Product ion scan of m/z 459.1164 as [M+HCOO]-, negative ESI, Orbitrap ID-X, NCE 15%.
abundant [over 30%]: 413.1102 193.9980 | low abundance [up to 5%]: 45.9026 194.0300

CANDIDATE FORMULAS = C17H18ClF3N6O (-0.2 ppm), C30H19Cl (+1.6 ppm), C18H29Cl2FO3S (-4.0 ppm), C9H16F6N8O4 (-4.0 ppm), C13H19N8O6P (+4.1 ppm); 113 CHNOPSFCl formulas within 5 ppm
FORMULA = C17H18ClF3N6O
FRAGMENTS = 413.1102 C17H17ClF3N6O-; 193.9980 C7H4ClF3N-
SMILES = CN1CCN(c2ncc(NC(=O)Nc3ccc(Cl)c(C(F)(F)F)c3)cn2)CC1
